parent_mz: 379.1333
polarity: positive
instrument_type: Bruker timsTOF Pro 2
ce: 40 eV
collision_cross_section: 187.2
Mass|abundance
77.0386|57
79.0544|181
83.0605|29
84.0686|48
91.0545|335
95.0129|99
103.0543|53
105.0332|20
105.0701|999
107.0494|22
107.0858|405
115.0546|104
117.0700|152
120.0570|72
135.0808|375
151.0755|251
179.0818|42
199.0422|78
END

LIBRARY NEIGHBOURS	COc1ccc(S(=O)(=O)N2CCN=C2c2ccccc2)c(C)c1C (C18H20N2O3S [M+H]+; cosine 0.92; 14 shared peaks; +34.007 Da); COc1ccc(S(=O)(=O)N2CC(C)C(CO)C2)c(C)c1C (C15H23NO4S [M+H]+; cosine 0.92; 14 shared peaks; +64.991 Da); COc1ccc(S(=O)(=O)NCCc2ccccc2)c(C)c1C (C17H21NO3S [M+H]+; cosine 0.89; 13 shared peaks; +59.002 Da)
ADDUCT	[M+H]+
FORMULA	C18H22N2O5S
DIAGNOSTIC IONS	77.0386 = phenyl
RDBE	9
SMILES	COc1ccc(S(=O)(=O)N2CCN(C(=O)c3ccco3)CC2)c(C)c1C
